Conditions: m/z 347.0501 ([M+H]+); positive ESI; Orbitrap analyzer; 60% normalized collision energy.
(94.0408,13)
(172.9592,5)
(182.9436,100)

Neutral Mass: 346.0429
Formula: C15H15BrN4O
Precursor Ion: C15H16BrN4O+
Smiles: O=C(c1ccccc1Br)N1CCN(c2ncccn2)CC1
